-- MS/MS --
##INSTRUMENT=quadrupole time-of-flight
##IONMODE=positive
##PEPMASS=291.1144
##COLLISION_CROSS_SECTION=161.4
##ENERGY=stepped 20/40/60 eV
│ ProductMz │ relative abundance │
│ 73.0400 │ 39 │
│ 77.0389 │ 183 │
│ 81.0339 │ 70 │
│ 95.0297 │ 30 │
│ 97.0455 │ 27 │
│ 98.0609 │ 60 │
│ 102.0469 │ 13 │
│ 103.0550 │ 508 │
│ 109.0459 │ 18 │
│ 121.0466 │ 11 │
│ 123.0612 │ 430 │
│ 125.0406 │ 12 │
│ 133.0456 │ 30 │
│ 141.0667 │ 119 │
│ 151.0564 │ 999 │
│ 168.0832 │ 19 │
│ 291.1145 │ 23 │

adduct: [M+H]+
formula: C15H15FN2O3
groups: urea; benzene ring; furan; aryl fluoride
smiles: O=C(NCc1ccoc1)NC1CCOc2ccc(F)cc21
name: 1-(6-fluoro-3,4-dihydro-2H-1-benzopyran-4-yl)-3-[(furan-3-yl)methyl]urea
